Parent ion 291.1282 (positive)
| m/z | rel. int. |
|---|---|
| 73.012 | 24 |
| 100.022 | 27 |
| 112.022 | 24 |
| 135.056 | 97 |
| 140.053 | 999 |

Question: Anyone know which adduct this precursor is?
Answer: [M+H]+
Question: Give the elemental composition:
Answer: C14H18N4OS
Question: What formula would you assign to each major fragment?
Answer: 140.053 C7H10NS+; 135.056 C7H7N2O+
Question: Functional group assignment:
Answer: amide, pyrazole, thiazole
Question: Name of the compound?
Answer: 5-cyclopropyl-N-[2-(4-methyl-1,3-thiazol-2-yl)propan-2-yl]-1H-pyrazole-3-carboxamide
Question: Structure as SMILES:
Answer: n1c(C)csc1C(C)(C)NC(=O)c1cc(C2CC2)[nH]n1
Question: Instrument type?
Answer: Bruker timsTOF Pro 2
Question: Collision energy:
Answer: 40 eV
